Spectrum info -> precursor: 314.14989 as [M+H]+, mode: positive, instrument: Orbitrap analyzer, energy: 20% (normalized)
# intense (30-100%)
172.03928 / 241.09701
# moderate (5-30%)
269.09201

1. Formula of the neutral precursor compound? C17H19N3O3
2. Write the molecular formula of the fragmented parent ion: C17H20N3O3+
3. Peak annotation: 269.09201 C15H13N2O3+; 241.09701 C14H13N2O2+; 172.03928 C10H6NO2+
4. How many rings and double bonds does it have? 10
5. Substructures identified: amide, benzene ring, pyrrolidine
6. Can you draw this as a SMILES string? CN(C)C(=O)C1CCCN1C(=O)c1ocnc1-c1ccccc1
